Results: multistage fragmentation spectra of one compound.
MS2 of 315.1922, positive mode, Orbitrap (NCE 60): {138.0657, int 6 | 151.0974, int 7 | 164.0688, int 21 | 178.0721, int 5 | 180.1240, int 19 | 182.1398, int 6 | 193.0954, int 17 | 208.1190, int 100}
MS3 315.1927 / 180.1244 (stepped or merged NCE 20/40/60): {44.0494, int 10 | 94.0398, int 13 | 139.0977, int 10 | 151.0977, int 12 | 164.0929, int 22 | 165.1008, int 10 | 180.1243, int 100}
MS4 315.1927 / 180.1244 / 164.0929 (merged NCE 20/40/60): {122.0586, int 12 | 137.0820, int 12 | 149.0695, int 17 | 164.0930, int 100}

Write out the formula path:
C16H23N6O+, minus C8H9NO gives C8H14N5+, minus CH4 gives C7H10N5+
{"adduct": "[M+H]+", "formula": "C16H22N6O", "smiles": "Cc1ccccc1NC(=O)Nc1cnc(N(C)C)nc1N(C)C"}
